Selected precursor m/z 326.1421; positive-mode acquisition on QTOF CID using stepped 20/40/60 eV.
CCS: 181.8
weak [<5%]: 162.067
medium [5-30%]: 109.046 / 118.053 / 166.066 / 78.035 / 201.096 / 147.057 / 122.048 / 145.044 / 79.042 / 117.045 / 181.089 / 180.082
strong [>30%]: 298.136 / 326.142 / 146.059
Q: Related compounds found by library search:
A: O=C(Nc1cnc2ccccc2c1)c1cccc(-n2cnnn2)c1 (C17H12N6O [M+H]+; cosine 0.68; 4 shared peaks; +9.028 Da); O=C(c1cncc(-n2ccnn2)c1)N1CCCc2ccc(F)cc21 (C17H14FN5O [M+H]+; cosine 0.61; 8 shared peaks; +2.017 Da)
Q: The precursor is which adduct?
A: [M+H]+
Q: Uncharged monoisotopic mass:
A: 325.1339
Q: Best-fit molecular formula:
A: C17H16FN5O
Q: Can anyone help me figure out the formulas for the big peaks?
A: 180.082 C10H11FNO+, 166.066 C9H9FNO+, 146.059 C9H8NO+, 109.046 C7H6F+
Q: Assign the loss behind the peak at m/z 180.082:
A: C7H6N4
Q: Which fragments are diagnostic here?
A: 109.046 = fluorobenzyl
Q: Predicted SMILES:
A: CC(CNC(=O)c1cncc(-n2ccnn2)c1)c1ccc(F)cc1
